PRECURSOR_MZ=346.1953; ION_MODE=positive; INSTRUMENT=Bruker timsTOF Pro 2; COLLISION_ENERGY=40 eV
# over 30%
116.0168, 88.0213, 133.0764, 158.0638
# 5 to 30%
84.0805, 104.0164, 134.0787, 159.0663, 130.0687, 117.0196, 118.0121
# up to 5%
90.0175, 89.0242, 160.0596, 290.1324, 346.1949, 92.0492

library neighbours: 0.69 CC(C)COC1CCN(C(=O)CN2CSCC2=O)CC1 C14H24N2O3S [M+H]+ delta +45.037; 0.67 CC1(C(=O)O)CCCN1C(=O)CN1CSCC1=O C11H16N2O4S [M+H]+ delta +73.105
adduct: [M+H]+
formula: C19H27N3OS
diagnostic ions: 84.0805 = tetrahydropyridinium (piperidine type)
name: 2-(tert-butylsulfanyl)-1-[4-(2-methyl-1H-1,3-benzodiazol-1-yl)piperidin-1-yl]ethan-1-one
smiles: Cc1nc2ccccc2n1C1CCN(C(=O)CSC(C)(C)C)CC1
